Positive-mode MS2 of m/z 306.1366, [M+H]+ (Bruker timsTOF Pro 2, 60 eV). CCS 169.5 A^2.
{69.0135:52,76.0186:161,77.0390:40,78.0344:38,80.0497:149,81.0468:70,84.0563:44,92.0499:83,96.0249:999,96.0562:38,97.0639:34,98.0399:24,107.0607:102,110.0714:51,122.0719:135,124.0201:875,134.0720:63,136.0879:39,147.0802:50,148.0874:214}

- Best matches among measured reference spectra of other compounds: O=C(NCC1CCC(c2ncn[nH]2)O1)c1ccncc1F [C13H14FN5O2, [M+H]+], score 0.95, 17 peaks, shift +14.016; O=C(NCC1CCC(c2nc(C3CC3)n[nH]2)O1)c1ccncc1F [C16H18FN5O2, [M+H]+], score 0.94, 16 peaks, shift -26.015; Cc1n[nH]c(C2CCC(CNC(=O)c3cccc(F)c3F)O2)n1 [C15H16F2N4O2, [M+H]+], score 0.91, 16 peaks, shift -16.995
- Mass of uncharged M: 305.1288
- Possible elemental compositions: C16H20ClN3O (-0.5 ppm), C14H16FN5O2 (+1.7 ppm), C12H15F4N5 (+9.7 ppm); 30 CHNOPSFCl formulas within 10 ppm
- What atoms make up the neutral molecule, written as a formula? C14H16FN5O2
- Formula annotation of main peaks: 148.0874 C8H10N3+; 124.0201 C6H3FNO+; 110.0714 C5H8N3+; 107.0607 C6H7N2+; 96.0249 C5H3FN+; 84.0563 C3H6N3+; 80.0497 C5H6N+; 76.0186 C5H2N+
- Identify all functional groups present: amide, pyridine, aryl fluoride
- Identify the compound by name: 3-fluoro-N-{[(2R,5S)-5-(3-methyl-1H-1,2,4-triazol-5-yl)oxolan-2-yl]methyl}pyridine-4-carboxamide
- Structure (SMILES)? C1CC(c2nc(C)n[nH]2)OC1CNC(=O)c1ccncc1F
